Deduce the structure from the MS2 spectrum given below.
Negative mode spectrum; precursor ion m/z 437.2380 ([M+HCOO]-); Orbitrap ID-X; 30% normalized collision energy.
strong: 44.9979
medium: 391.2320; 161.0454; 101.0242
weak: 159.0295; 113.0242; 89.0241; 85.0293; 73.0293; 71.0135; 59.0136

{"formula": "C19H36O8", "rdbe": "2", "groups": "alcohol; glycoside", "smiles": "CC(O)CCC1C(COC2OC(CO)C(O)C(O)C2O)CC(O)CC1(C)C"}
